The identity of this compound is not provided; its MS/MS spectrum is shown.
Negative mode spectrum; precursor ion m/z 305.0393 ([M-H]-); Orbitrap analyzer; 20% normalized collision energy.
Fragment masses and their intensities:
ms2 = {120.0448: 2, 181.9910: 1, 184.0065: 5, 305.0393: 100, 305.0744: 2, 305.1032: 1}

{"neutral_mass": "306.0474", "fragments": "184.0065 C7H6NO3S-", "formula": "C14H11FN2O3S", "smiles": "O=C1Nc2ccccc2S(=O)(=O)N1Cc1ccc(F)cc1", "name": "2-[(4-fluorophenyl)methyl]-3,4-dihydro-2H-1lambda6,2,4-benzothiadiazine-1,1,3-trione"}
